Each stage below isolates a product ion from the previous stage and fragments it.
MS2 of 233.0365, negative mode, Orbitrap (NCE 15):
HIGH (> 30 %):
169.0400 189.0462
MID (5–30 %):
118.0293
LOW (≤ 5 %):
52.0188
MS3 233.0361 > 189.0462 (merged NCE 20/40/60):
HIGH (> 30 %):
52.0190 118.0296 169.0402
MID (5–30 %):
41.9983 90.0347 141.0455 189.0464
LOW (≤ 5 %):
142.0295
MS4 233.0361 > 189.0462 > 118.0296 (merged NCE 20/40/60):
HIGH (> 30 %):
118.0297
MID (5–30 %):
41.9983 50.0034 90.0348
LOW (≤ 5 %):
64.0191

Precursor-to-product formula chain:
C11H6FN2O3- -(CO2)-> C10H6FN2O-
Q: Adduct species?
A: [M-H]-
Q: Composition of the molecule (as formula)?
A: C11H7FN2O3
Q: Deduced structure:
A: O=C(O)c1ccc(=O)n(-c2ccccc2F)n1
Q: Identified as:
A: 1-(2-FLUOROPHENYL)-6-OXO-1,6-DIHYDROPYRIDAZINE-3-CARBOXYLIC ACID
